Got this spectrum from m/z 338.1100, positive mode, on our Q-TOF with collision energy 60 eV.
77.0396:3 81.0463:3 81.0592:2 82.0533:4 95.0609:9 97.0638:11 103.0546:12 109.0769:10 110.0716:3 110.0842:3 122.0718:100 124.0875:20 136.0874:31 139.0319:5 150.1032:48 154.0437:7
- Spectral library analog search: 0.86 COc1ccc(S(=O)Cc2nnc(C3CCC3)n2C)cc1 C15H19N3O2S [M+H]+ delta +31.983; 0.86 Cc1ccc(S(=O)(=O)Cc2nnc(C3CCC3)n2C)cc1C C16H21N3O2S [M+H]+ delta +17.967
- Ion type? [M+H]+
- Formulas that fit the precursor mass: C9H20FNO11 (+2.0 ppm), C10H19ClF3N3O4 (+3.3 ppm), C16H20ClN3OS (+3.4 ppm); 72 CHNOPSFCl formulas within 10 ppm
- Top-ranked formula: C16H20ClN3OS
- For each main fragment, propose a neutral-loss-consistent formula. 150.1032 C8H12N3+, 136.0874 C7H10N3+, 124.0875 C6H10N3+, 122.0718 C6H8N3+, 103.0546 C8H7+
- Loss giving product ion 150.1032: C8H9ClOS
- Are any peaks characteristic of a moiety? 77.0396 = phenyl
- Structure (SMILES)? CC(c1ccc(Cl)cc1)S(=O)Cc1nnc(C2CCC2)n1C
- Name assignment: 3-{[1-(4-chlorophenyl)ethanesulfinyl]methyl}-5-cyclobutyl-4-methyl-4H-1,2,4-triazole
